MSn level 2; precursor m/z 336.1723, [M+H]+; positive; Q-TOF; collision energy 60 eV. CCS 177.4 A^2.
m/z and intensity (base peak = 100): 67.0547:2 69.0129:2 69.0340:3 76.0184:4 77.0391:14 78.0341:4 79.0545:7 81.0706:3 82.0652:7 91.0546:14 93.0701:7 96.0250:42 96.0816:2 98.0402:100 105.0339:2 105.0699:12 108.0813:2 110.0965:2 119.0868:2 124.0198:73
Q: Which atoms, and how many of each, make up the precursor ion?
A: C17H23FN3O3+
Q: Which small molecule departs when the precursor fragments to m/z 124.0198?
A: C11H20N2O2
Q: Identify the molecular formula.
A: C17H22FN3O3
Q: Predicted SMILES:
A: NC(=O)C1CCOC1CC1CCN(C(=O)c2ccncc2F)CC1
